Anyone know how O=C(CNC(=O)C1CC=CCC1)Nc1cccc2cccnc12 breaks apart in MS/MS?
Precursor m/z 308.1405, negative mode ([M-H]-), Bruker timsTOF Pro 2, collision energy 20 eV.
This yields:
> 30 %: m/z 143.061, 164.072, 308.142
5–30 %: m/z 200.083
